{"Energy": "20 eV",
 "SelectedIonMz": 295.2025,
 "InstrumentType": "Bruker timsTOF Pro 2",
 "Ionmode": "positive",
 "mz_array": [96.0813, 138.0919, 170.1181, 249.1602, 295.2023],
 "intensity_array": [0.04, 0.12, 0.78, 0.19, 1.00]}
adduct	[M+H]+
neutral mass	294.1943
formula	C16H26N2O3
fragments	249.1602 C14H21N2O2+; 170.1181 C9H16NO2+; 138.0919 C8H12NO+; 96.0813 C6H10N+
smiles	CCOC(=O)C1CCN(Cc2ncc(C(C)(C)C)o2)CC1
